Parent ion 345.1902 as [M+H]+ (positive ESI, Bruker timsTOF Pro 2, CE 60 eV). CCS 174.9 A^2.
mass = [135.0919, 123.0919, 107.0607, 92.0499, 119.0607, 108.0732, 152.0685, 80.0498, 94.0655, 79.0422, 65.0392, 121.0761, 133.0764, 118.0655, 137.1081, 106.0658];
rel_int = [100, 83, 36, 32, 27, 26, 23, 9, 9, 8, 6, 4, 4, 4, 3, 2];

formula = C16H23F3N4O
smiles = c1(CNC2CCC(C(F)(F)F)N(C(C)=O)C2)cnccc1N(C)C
